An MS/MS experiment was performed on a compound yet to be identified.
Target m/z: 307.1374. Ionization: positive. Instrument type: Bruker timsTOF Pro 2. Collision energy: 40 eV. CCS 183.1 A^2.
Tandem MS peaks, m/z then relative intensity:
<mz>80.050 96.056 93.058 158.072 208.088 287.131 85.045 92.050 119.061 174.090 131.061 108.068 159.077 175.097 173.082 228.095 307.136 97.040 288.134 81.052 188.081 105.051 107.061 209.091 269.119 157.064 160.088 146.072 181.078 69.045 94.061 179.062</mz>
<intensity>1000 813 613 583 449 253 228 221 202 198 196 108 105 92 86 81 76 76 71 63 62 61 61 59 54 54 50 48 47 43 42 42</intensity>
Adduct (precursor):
[M+H]+
Determine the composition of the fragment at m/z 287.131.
C15H16FN4O+
What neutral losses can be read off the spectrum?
FH (hydrogen fluoride) to 287.131
Write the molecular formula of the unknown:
C15H16F2N4O
Q: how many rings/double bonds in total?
9
List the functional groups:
amide; pyridine; pyrazole
Assigned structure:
O=C(Nc1cnn(Cc2ccncc2)c1)C1CCC(F)(F)C1
What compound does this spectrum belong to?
3,3-difluoro-N-{1-[(pyridin-4-yl)methyl]-1H-pyrazol-4-yl}cyclopentane-1-carboxamide
